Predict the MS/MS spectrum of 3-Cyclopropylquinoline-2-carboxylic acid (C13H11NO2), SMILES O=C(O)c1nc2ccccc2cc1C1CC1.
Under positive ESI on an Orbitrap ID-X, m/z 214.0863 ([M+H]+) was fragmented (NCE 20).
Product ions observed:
<mz>168.0809 186.0915 196.0758 214.0864</mz>
<I>100 8 14 15</I>
